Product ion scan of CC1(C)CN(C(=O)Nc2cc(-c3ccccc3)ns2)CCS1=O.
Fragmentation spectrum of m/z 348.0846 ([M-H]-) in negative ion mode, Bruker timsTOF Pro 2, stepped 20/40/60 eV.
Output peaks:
[73.000,23] (C2H3NS-)
[128.054,100] (C6H10NS-)
[175.034,66] (C9H7N2S-)
[233.021,4]
[272.085,3] (C14H14N3OS-)
[330.075,31] (C16H16N3OS2-)
[348.085,61] (C16H18N3O2S2-)
CCS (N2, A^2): 187.2
